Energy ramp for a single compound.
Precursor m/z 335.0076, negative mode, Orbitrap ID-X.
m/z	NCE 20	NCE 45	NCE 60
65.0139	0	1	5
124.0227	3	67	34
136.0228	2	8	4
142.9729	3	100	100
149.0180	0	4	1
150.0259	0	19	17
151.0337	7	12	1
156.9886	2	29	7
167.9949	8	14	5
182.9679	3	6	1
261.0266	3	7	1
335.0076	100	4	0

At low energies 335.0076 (C15H12ClN2OS2-) dominates the spectrum; 142.9729 (C6H4ClS-) does so at high energies.
- Which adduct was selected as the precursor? [M-H]-
- Exercise: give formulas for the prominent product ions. 167.9949 C7H6NS2-; 156.9886 C7H6ClS-; 151.0337 C7H7N2S-; 150.0259 C7H6N2S-; 142.9729 C6H4ClS-; 124.0227 C6H6NS-
- What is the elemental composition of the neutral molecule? C15H13ClN2OS2
- Structure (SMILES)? c1(C)c(C)sc(NC(=O)CSc2ccc(Cl)cc2)c1C#N
